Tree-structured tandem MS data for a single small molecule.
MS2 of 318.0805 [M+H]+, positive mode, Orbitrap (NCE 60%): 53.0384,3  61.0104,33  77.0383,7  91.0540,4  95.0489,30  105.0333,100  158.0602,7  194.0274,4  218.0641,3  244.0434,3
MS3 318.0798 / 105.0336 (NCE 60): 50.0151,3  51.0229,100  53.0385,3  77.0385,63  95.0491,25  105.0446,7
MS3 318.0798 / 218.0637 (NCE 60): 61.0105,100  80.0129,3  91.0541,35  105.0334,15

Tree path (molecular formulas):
C16H16NO4S+, minus C9H11NO3S gives C7H5O+
C16H16NO4S+, minus C4H4O3 gives C12H12NOS+
Q: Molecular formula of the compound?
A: C16H15NO4S
Q: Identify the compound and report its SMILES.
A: O=C(O)CC1CC(C(=O)c2ccccc2)=C2SCCN2C1=O
